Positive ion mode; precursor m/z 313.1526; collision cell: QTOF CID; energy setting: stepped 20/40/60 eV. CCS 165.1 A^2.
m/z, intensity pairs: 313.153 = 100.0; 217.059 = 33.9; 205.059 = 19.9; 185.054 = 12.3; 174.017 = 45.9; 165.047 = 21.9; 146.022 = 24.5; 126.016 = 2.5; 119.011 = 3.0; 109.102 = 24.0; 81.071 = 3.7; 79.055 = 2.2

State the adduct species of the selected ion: [M+H-H2O]+
Formula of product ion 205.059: C8H8F3N2O+
Molecular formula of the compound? C16H21F3N2O2
What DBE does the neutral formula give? 6
Structure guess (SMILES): CN(CC1(O)CCCCCC1)C(=O)c1ccncc1C(F)(F)F
